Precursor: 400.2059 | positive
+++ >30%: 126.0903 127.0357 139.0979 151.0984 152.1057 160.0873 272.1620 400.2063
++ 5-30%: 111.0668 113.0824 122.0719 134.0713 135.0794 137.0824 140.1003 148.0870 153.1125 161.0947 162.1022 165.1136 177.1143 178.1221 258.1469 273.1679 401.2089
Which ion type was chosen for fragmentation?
[M+H]+
Which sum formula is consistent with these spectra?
C20H23F2N7
Molecular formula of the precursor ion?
C20H24F2N7+
Major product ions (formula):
272.1620 C13H18N7+; 165.1136 C8H13N4+; 160.0873 C9H10N3+; 151.0984 C7H11N4+; 148.0870 C8H10N3+; 139.0979 C6H11N4+; 137.0824 C6H9N4+; 127.0357 C7H5F2+
Give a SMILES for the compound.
C(c1ccc(F)c(F)c1)N(C)c1nnc(C2CCN(c3ncccn3)CC2)n1C
MS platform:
Bruker timsTOF Pro 2
CE:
40 eV
CCS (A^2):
189.4
